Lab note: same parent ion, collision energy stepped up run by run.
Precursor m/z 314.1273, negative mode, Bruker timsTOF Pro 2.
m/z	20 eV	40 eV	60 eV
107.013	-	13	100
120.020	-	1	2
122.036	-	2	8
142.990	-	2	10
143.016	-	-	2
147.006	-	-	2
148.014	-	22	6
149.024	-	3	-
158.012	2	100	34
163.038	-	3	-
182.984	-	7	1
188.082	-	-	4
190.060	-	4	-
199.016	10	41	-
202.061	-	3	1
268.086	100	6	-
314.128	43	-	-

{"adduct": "[M-H]-", "fragments": "268.086 C12H15ClN3O2-, 158.012 C5H5ClN3O-, 148.014 C6H2N3O2-", "formula": "C14H22ClN3O3", "smiles": "CCOC1CC(O)(CNc2nc(OC)ncc2Cl)C1(C)C"}
